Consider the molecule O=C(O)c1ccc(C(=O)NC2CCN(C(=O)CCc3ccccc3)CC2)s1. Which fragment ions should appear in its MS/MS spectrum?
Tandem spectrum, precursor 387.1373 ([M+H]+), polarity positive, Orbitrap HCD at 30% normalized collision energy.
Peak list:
No.;m/z;相対強度;帰属
1;56.0492;3;C3H6N+
2;84.0804;59;C5H10N+
3;105.0695;29;C8H9+
4;154.9795;4;C6H3O3S+
5;238.0533;2;C11H12NO3S+
6;255.0798;100;C11H15N2O3S+
